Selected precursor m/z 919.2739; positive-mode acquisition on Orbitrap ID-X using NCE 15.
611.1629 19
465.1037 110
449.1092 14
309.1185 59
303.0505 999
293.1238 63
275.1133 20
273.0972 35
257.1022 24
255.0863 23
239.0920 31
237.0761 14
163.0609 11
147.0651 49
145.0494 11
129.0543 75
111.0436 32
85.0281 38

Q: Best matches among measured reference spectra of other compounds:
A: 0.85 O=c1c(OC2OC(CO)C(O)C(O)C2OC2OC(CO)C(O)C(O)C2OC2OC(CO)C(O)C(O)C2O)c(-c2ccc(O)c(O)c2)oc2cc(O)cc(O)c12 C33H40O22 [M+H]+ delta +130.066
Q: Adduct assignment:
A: [M+H]+
Q: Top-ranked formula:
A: C39H50O25
Q: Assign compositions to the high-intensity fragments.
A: 309.1185 C12H21O9+, 303.0505 C15H11O7+, 293.1238 C12H21O8+, 273.0972 C12H17O7+, 147.0651 C6H11O4+, 129.0543 C6H9O3+, 111.0436 C6H7O2+, 85.0281 C4H5O2+
Q: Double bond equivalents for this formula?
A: 15
Q: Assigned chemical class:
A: Flavonoids / Flavonoid glycosides
Q: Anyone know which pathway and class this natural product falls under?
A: Shikimates and Phenylpropanoids / Flavonoids / Flavonols
Q: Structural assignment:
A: CC1OC(OCC2OC(Oc3c(-c4ccc(O)c(O)c4)oc4cc(O)cc(O)c4c3=O)C(OC3OC(C)C(O)C(OC4OC(CO)C(O)C(O)C4O)C3O)C(O)C2O)C(O)C(O)C1O
Q: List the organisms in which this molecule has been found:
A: Monteverdia aquifolia
